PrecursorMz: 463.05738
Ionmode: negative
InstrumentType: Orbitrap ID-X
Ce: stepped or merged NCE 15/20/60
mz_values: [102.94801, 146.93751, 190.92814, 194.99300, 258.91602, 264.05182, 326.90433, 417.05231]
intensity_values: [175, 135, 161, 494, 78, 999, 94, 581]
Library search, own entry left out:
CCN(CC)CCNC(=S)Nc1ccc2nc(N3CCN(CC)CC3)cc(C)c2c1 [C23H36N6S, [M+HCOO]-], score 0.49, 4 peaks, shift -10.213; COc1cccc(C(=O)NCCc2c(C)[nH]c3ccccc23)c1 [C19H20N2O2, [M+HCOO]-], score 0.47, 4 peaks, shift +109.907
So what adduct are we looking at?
[M+HCOO]-
What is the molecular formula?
C17H15Cl2F3N4O
Annotated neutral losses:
CH2O2 (formic acid from the adduct) to 417.05231
Report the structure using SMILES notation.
c1c(C(F)(F)F)cnc(N2CCN(C(=O)Nc3cccc(Cl)c3)CC2)c1Cl
Identify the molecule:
4-[3-CHLORO-5-(TRIFLUOROMETHYL)PYRIDIN-2-YL]-N-(3-CHLOROPHENYL)PIPERAZINE-1-CARBOXAMIDE
